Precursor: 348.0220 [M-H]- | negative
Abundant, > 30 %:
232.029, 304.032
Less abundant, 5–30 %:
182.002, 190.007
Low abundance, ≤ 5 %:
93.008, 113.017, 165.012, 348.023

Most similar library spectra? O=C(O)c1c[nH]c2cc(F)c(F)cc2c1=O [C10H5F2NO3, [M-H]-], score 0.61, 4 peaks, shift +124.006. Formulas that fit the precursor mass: C10H9F2N5O5S (+0.1 ppm), C15H12ClN3O3S (+1.4 ppm), C8H11F3N3O7P (+1.7 ppm), C14H12N3O4PS (+1.9 ppm), C10H7ClF3N7O2 (-2.6 ppm); 119 CHNOPSFCl formulas within 10 ppm. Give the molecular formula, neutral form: C15H12ClN3O3S. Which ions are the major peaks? 304.032 C14H11ClN3OS-, 182.002 C8H5ClNO2-. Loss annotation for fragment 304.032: CO2. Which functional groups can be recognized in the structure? amide, phenol, benzene ring, thiazole, pyrimidine, aryl chloride. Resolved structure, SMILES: Cc1cn2c(=O)c(C(=O)Nc3cc(Cl)cc(C)c3O)cnc2s1. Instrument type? Bruker timsTOF Pro 2. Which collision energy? 20/40/60 eV combined. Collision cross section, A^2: 183.9.
